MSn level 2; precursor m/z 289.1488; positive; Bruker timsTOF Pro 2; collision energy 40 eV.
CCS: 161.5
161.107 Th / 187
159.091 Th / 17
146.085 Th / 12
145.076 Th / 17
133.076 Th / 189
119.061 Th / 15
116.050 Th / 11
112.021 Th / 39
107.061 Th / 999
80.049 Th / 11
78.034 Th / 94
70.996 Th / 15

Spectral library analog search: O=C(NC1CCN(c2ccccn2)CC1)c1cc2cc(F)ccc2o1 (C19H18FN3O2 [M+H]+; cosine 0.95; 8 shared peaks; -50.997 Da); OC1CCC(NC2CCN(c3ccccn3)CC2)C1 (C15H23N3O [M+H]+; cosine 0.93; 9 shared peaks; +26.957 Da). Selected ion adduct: [M+H]+. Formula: C15H20N4S. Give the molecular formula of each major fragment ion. 161.107 C10H13N2+; 133.076 C8H9N2+; 112.021 C5H6NS+; 107.061 C6H7N2+; 78.034 C5H4N+. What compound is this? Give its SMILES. Cc1nc(CNC2CCN(c3ccccn3)CC2)cs1. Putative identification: N-[(2-methyl-1,3-thiazol-4-yl)methyl]-1-(pyridin-2-yl)piperidin-4-amine.
